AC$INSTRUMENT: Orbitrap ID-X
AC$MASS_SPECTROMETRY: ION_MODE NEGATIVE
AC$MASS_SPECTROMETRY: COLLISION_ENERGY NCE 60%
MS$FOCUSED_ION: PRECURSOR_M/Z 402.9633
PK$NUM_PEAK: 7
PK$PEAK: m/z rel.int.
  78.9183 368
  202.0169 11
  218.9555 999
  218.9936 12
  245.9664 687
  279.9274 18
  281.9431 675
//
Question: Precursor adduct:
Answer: [M-H]-
Question: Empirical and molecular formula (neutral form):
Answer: C13H14BrClN4O2S
Question: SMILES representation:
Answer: CCCNS(=O)(=O)Nc1ncnc(Cl)c1-c1ccc(Br)cc1
